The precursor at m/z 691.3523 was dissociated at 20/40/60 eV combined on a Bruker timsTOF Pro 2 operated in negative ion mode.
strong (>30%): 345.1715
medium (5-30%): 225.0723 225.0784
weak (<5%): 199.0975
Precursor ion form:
[2M-H]-
Give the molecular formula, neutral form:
C21H22N4O
Degrees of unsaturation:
13
Tentative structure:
Cc1ccc(C)c(CC(=O)Nc2cccc(-c3nc(C4CC4)n[nH]3)c2)c1
